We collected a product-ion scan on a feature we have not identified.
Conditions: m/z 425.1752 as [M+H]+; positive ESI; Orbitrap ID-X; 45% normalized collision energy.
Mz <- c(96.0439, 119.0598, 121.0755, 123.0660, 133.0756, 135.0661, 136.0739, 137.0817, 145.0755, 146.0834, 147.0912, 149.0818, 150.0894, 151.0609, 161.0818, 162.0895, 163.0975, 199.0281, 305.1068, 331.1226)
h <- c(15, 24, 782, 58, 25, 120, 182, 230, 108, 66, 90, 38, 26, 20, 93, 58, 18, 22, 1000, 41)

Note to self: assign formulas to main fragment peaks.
305.1068 C14H17N4O2S+, 161.0818 C8H9N4+, 147.0912 C9H11N2+, 145.0755 C9H9N2+, 137.0817 C6H9N4+, 136.0739 C6H8N4+, 135.0661 C6H7N4+, 121.0755 C7H9N2+
Label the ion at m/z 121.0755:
C7H9N2+
Which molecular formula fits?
C21H24N6O2S
Contained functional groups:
sulfone, benzene ring, pyridine, piperazine, pyrimidine
Top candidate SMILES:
CCc1ccc(S(=O)(=O)c2cnc(N3CCN(c4ccccn4)CC3)nc2N)cc1
Name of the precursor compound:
5-(4-ETHYLBENZENESULFONYL)-2-[4-(PYRIDIN-2-YL)PIPERAZIN-1-YL]PYRIMIDIN-4-AMINE
